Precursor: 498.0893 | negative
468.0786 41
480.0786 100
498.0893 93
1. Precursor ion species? [M-H]-
2. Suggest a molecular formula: C24H20Cl2FN5O2
3. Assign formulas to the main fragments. 480.0786 C24H17Cl2FN5O-, 468.0786 C23H17Cl2FN5O-
4. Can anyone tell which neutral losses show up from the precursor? H2O (water) to 480.0786; CH2O (formaldehyde) to 468.0786
5. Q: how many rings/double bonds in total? 16
6. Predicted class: Carboxylic acid derivatives
7. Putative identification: VX-11e
8. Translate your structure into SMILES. c1(C(CO)NC(=O)c2cc(-c3nc(Nc4ccc(F)cc4Cl)ncc3C)c[nH]2)cccc(Cl)c1
9. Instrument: Orbitrap ID-X
10. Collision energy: NCE 20%
